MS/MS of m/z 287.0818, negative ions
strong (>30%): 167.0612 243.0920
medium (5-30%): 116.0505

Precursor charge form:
[M-H]-
What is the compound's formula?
C18H12N2O2
Write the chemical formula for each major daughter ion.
243.0920 C17H11N2-; 167.0612 C11H7N2-; 116.0505 C8H6N-
NEUTRAL_LOSSES:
CO2 (carbon dioxide) to 243.0920
Classification:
Organoheterocyclic compounds > Pyrroles > Substituted pyrroles
Structure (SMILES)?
N#CC(=Cc1cn(-c2ccccc2)c2ccccc12)C(=O)O
Instrument:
Orbitrap ID-X, MSn scans merged into one pseudo-MS2
Collision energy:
merged NCE 15/20/40/60
